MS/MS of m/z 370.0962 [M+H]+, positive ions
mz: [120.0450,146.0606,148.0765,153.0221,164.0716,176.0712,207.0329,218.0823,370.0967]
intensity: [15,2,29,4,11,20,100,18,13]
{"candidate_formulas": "C19H16ClN3O3 (+2.5 ppm), C19H19Cl2F2N (+7.2 ppm), C20H11N5O3 (+7.4 ppm), C14H18F3NO5S (+8.5 ppm); 130 CHNOPSFCl formulas within 10 ppm", "formula": "C19H16ClN3O3", "smiles": "CC1Oc2ccccc2N(CCc2nc(-c3ccccc3Cl)no2)C1=O", "name": "4-{2-[3-(2-chlorophenyl)-1,2,4-oxadiazol-5-yl]ethyl}-2-methyl-3,4-dihydro-2H-1,4-benzoxazin-3-one", "instrument": "Bruker timsTOF Pro 2", "collision_energy": "20/40/60 eV combined", "ccs": "181.8"}
